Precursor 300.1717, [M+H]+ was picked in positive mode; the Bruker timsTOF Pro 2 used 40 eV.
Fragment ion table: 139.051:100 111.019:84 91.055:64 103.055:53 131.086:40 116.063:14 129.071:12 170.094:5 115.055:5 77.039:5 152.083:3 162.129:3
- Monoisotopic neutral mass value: 299.1634
- What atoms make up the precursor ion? C17H22N3O2+
- Major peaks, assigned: 170.094 C7H12N3O2+, 139.051 C6H7N2O2+, 131.086 C10H11+, 129.071 C10H9+, 116.063 C9H8+, 111.019 C4H3N2O2+, 103.055 C8H7+, 91.055 C7H7+
- Calculated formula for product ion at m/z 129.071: C10H9+
- Seeing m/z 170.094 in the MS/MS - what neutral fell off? C10H10
- What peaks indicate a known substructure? 77.039 = phenyl
- Molecular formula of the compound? C17H21N3O2
- IHD? 9
- Functional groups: amide; benzene ring; pyrazole
- SMILES: CCOc1cc(C(=O)N(C)CC2(c3ccccc3)CC2)n[nH]1
